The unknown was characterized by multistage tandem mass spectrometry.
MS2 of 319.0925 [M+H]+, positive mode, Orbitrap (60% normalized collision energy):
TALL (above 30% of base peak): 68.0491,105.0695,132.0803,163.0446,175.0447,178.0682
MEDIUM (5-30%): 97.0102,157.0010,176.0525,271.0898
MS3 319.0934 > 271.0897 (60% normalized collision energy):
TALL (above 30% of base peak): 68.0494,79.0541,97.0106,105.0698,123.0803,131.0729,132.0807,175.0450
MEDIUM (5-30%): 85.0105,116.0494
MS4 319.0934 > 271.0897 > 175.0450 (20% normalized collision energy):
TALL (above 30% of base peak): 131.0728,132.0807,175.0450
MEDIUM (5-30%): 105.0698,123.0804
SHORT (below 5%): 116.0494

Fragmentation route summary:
C16H19N2OS2+ -(CH4S)-> C15H15N2OS+
Formula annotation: C16H18N2OS2. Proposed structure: CSc1nc2c(c(=O)n1-c1cc(C)cc(C)c1)SC(C)C2.
